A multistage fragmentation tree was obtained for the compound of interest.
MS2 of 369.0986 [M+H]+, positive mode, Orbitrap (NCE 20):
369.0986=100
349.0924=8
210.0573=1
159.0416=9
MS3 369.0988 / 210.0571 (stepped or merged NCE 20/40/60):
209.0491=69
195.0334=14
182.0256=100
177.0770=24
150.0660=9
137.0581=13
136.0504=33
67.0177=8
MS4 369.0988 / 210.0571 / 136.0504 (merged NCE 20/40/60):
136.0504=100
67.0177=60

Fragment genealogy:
C16H16F3N4OS+, minus C8H6F3 gives C8H10N4OS+
FORMULA	C16H15F3N4OS
SMILES	CCCc1cc(=O)nc2[nH]nc(SCc3cccc(C(F)(F)F)c3)n12
